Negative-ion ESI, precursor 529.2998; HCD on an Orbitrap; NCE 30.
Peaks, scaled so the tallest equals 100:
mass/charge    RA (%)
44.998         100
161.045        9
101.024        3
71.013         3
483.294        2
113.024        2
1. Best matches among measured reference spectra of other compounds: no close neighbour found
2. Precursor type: [M+HCOO]-
3. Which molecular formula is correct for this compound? C26H44O8
4. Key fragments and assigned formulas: 161.045 C6H9O5-; 44.998 CHO2-
5. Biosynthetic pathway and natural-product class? Terpenoids > Diterpenoids > Pimarane and Isopimarane diterpenoids
6. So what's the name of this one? Darutoside
7. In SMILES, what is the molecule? OC1C(OC2CCC3(C)C4CCC(C)(C(O)CO)C=C4CCC3C2(C)C)OC(CO)C(O)C1O
